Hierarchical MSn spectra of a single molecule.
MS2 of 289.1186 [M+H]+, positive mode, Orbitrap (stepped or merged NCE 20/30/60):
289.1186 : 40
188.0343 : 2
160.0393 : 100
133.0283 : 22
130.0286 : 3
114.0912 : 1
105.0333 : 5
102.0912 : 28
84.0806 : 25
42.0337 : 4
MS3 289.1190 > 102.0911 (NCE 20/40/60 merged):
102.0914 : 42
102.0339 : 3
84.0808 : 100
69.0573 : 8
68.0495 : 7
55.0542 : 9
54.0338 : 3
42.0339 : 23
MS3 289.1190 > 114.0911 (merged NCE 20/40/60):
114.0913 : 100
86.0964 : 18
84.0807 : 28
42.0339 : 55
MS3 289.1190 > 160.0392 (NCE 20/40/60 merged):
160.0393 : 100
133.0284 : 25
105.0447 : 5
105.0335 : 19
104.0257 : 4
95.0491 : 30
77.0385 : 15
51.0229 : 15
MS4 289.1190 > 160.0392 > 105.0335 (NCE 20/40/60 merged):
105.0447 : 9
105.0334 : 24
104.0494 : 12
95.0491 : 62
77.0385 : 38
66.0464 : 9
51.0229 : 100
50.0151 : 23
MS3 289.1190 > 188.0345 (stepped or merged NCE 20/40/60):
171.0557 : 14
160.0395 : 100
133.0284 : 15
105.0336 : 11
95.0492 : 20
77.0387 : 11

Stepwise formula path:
C15H17N2O4+ -(C10H5NO3)-> C5H12NO+
C15H17N2O4+ -(C9H5NO3)-> C6H12NO+
C15H17N2O4+ -(C6H11NO2)-> C9H6NO2+ -(C2HNO)-> C7H5O+
C15H17N2O4+ -(C5H11NO)-> C10H6NO3+
Composition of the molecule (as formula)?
C15H16N2O4
Best-matching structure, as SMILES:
CCC1(O)CN(C(=O)CN2C(=O)c3ccccc3C2=O)C1
